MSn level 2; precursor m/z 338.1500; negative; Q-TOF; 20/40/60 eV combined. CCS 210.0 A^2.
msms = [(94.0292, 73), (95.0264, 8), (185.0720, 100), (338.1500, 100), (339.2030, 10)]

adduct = [M-H]-
formula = C19H21N3O3
smiles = CC(NC(=O)C1CCC1)C(=O)Nc1cccc(Oc2ccncc2)c1
